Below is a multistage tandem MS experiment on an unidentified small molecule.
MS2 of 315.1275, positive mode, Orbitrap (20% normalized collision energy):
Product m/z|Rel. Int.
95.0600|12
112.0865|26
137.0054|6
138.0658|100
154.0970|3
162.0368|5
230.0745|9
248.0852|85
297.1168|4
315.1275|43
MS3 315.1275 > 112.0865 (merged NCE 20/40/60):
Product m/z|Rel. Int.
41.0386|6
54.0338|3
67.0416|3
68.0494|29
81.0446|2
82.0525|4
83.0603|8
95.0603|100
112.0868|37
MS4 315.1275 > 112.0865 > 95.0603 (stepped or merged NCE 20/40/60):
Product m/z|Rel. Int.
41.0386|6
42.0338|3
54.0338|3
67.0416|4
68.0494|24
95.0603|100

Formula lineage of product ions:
C16H19N4OS+ -(C11H9NOS)-> C5H10N3+ -(H3N)-> C5H7N2+
adduct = [M+H]+
formula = C16H18N4OS
smiles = O=C(CC(c1ccsc1)n1cccc1)NCCc1cnc[nH]1
